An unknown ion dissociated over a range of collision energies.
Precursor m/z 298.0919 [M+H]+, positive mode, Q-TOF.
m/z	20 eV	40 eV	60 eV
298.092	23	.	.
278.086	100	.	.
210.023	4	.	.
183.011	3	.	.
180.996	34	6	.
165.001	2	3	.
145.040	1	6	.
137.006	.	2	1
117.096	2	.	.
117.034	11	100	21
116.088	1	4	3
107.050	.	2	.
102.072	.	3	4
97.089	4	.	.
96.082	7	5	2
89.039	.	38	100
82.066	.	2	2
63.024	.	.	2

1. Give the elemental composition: C14H16FNO3S
2. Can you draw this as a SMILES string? CC1(F)CCCN(S(=O)(=O)c2cccc3ccoc23)C1
